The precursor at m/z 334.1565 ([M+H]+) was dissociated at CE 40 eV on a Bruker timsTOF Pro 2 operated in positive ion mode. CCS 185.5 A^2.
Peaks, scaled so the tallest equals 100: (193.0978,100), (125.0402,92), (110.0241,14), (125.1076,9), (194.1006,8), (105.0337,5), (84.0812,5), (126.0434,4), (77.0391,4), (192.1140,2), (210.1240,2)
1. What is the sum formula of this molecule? C17H20FN3O3
2. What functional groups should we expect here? amide, phenol, benzene ring, pyrimidine, aryl fluoride
3. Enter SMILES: Cc1nc(C(C)(C)C)[nH]c(=O)c1C(=O)NCc1ccc(O)c(F)c1
